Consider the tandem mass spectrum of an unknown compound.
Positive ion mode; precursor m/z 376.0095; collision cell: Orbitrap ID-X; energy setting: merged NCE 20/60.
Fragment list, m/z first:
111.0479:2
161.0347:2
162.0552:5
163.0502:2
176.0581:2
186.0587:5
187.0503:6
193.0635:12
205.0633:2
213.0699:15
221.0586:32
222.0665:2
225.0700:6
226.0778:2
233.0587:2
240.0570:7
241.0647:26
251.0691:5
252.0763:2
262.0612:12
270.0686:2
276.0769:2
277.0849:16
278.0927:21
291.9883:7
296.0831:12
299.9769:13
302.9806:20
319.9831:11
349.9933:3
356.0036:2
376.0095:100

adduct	[M+H]+
neutral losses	BrH (hydrogen bromide) to 296.0831
formula	C16H11BrFN3O2
rdbe	12
smiles	Fc1c(Br)cccc1Nc1ncnc2cc3c(cc12)OCCO3
